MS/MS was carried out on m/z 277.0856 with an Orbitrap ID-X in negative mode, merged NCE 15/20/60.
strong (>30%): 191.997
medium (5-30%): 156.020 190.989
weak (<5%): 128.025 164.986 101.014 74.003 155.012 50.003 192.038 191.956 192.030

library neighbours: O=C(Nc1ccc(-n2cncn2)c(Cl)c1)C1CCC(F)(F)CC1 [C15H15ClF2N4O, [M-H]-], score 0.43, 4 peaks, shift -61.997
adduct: [M-H]-
formula: C13H15ClN4O
smiles: CN(CC1CC1)C(=O)Nc1ccc(Cl)c2cn[nH]c12
